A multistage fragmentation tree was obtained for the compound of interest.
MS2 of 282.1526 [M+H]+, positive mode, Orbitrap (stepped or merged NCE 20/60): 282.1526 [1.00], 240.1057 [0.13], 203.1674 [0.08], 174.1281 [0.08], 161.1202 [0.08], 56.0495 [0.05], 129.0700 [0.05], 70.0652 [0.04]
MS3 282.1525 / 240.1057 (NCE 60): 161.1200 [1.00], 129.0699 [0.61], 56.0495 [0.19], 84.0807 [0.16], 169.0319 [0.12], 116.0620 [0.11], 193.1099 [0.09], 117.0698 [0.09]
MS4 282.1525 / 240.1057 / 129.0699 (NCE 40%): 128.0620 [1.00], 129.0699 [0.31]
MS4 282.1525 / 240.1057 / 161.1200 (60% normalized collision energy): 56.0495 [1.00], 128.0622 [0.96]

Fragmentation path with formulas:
C15H24NO2S+, minus C3H6 gives C12H18NO2S+, minus C2H9NO2S gives C10H9+
C15H24NO2S+, minus C3H6 gives C12H18NO2S+, minus CH3O2S gives C11H15N+
From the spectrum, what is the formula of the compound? C15H23NO2S. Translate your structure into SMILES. CCCN1CCC(c2cccc(S(C)(=O)=O)c2)CC1. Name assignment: Pridopidine.
